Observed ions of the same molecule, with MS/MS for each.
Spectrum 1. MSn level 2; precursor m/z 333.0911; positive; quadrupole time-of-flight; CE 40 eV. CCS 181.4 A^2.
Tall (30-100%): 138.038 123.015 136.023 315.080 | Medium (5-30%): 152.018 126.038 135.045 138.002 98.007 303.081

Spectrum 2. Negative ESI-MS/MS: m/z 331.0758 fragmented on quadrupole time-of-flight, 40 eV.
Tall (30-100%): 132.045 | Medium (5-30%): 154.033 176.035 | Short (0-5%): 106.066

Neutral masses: 332.0838 from 333.0911 as [M+H]+; 332.0831 from 331.0758 as [M-H]-.
formula: C16H16N2O4S
fragments: from the [M-H]- precursor, 176.035 C9H6NO3-; 154.033 C7H8NOS-; 132.045 C8H6NO-
smiles: Cc1cc(NC(=O)c2cnc(C3CCCO3)s2)ccc1C(=O)O
